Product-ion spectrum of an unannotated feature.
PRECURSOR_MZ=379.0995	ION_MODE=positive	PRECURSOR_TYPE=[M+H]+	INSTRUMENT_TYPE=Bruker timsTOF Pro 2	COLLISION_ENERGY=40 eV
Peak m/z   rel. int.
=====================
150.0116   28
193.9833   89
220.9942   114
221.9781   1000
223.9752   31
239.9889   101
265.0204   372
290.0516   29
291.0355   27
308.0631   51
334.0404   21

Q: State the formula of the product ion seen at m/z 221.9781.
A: C10H5ClNOS+
Q: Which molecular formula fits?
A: C17H19ClN4O2S
Q: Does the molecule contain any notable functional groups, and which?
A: amide, urea, benzene ring, piperazine, thiazole, aryl chloride
Q: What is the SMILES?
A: c1(-c2ccc(Cl)cc2)nc(C(=O)N2CCN(C(=O)NCC)CC2)cs1
